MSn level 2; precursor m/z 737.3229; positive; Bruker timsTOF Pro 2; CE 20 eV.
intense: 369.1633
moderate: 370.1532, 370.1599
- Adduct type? [2M+H]+
- Based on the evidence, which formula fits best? C16H19F3N6O
